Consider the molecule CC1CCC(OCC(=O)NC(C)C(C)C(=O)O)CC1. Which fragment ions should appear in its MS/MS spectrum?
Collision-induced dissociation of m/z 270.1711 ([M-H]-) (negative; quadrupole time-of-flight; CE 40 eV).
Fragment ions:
peak_mz: 73.0286 | y: 5 | assignment: C3H5O2-
peak_mz: 74.0240 | y: 100 | assignment: C2H4NO2-
peak_mz: 111.0815 | y: 3 | assignment: C7H11O-
peak_mz: 116.0714 | y: 25 | assignment: C5H10NO2-
peak_mz: 170.1187 | y: 39 | assignment: C9H16NO2-
Ion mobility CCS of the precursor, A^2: 180.6
